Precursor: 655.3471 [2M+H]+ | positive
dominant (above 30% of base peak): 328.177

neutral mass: 327.1695
formula: C17H21N5O2
fragments: 328.177 C17H22N5O2+
instrument: Bruker timsTOF Pro 2
collision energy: 20 eV
ccs: 248.2
